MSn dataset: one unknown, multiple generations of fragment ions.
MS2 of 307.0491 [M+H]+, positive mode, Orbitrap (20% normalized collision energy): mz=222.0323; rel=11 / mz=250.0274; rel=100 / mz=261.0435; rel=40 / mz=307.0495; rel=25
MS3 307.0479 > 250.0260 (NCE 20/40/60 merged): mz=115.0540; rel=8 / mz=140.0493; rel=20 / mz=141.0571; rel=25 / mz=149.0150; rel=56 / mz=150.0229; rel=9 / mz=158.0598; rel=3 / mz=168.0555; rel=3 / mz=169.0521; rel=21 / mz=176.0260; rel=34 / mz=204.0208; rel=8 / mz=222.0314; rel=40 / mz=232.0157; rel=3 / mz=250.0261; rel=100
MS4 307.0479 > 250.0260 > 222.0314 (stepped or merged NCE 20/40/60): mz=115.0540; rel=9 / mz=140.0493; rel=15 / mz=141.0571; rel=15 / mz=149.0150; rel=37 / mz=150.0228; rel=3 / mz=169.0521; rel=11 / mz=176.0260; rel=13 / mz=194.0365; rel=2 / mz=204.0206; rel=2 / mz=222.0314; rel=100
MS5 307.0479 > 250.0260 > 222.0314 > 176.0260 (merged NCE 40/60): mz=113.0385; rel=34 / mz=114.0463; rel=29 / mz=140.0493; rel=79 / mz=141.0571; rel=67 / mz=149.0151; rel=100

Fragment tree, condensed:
C14H12ClN2O4+ -(C2H3NO)-> C12H9ClNO3+ -(CO)-> C11H9ClNO2+ -(CH2O2)-> C10H7ClN+
formula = C14H11ClN2O4
class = Amino acids, peptides, and analogues
smiles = O=C(O)CNC(=O)c1ncc(-c2cccc(Cl)c2)cc1O
name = Vadadustat
